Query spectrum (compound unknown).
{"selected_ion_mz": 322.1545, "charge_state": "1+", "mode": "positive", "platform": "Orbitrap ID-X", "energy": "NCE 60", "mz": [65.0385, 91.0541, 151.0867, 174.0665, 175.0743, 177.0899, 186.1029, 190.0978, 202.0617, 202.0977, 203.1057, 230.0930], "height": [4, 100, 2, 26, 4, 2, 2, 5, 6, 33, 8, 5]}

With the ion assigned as [M+H]+, the free molecule has mass 322.1545 - 1.0073 = 321.1472.
For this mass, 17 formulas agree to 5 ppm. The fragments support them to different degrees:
C19H19N3O2 -1.6 ppm, 100%
C10H21FN7O2P -1.9 ppm, 100%
C11H21ClFN7O -2.5 ppm, 96%
Result: C19H19N3O2 (-1.6 ppm, RDBE 12). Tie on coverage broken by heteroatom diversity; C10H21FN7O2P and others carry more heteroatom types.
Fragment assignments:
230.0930 C12H12N3O2+, loss of toluene (C7H8)
202.0977 C11H12N3O+, loss of C8H8O
202.0617 C10H8N3O2+, loss of C9H12
190.0978 C10H12N3O+, loss of C9H8O
174.0665 C9H8N3O+, loss of C10H12O
91.0541 C7H7+, loss of C12H13N3O2; benzyl/tropylium
65.0385 C5H5+, loss of C14H15N3O2
Annotation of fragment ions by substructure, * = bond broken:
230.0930 *Oc1ccc(Nc2nccn(CC)c2=O)cc1
202.0977 *Cn1ccnc(Nc2ccc(*)cc2)c1=O
202.0617 *Oc1ccc(Nc2nccn(*)c2=O)cc1
91.0541 *Cc1ccccc1
The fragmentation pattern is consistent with C(C)n1ccnc(Nc2ccc(OCc3ccccc3)cc2)c1=O, formula C19H19N3O2.
